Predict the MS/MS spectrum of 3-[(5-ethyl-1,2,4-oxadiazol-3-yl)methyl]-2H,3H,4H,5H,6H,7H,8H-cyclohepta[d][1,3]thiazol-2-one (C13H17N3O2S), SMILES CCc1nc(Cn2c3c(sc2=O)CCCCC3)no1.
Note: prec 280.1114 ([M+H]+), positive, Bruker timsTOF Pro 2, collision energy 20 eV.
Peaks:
111.056 7 C5H7N2O+
122.097 5
154.069 100 C8H12NS+
164.119 81
170.064 4 C8H12NOS+
181.080 6
182.064 91 C9H12NOS+
184.061 6
196.091 4 C9H14N3S+
202.134 32
207.059 3
220.145 34
224.086 47 C10H14N3OS+
280.112 34 C13H18N3O2S+
Ion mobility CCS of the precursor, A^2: 161.0
